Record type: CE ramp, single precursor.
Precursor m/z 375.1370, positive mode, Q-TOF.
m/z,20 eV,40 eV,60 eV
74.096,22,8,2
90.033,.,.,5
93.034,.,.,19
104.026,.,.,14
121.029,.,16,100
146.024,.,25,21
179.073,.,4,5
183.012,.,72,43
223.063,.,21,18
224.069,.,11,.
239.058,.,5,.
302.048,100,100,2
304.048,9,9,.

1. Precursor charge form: [M+H]+
2. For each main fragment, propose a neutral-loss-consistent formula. 302.048 C15H12NO4S+, 224.069 C14H10NO2+, 223.063 C14H9NO2+, 183.012 C8H7O3S+, 146.024 C8H4NO2+, 104.026 C7H4O+, 74.096 C4H12N+
3. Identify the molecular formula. C19H22N2O4S
4. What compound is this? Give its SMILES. CC(C)CNC(=O)c1ccccc1NC(=O)c1ccc(S(C)(=O)=O)cc1
